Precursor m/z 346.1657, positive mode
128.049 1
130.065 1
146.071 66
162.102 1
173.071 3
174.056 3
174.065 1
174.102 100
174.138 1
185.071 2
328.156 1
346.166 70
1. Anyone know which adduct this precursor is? [M+H]+
2. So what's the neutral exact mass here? 345.1590
3. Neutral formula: C20H19N5O
4. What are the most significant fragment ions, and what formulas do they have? 174.102 C10H12N3+, 173.071 C10H9N2O+, 146.071 C8H8N3+
5. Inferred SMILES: CCn1c(CCNC(=O)c2ccc3ccccc3n2)nc2cccnc21
6. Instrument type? Orbitrap ID-X
7. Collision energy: merged NCE 20/30/45/60
